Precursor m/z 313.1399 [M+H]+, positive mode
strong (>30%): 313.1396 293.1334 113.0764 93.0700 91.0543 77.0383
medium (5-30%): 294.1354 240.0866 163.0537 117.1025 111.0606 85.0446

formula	C12H22F2N2O3S
fragments	293.1334 C12H22FN2O3S+, 113.0764 C7H10F+, 93.0700 C7H9+, 91.0543 C7H7+, 77.0383 C6H5+
smiles	C(C)NC(=O)C(C)NS(=O)(=O)CC1CCC(F)(F)CC1
name	2-[(4,4-difluorocyclohexyl)methanesulfonamido]-N-ethylpropanamide
instrument	Bruker timsTOF Pro 2
collision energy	20/40/60 eV combined
ccs	174.5
